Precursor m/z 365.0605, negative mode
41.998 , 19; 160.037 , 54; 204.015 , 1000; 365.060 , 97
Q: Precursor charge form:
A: [M-H]-
Q: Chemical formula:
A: C14H17F3N2O2S2
Q: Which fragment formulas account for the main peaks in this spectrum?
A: 204.015 C7H10NO2S2-, 160.037 C7H5F3N-
Q: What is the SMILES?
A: O=C(NCC1(O)CSCCSC1)Nc1ccc(C(F)(F)F)cc1
Q: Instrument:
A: Orbitrap ID-X
Q: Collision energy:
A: NCE 15
